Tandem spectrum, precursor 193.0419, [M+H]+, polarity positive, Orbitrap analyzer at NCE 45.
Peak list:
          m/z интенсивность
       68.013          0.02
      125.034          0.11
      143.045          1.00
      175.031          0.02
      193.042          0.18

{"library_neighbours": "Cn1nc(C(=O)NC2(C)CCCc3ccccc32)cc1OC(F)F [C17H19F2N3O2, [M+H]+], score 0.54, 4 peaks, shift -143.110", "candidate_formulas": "C6H6F2N2O3 (-0.1 ppm), C7H10FO3P (-2.8 ppm), C10H9O2P (+3.2 ppm), C8H10ClFO2 (-3.7 ppm); 5 CHNOPSFCl formulas within 5 ppm", "formula": "C6H6F2N2O3", "smiles": "Cn1nc(C(=O)O)cc1OC(F)F"}
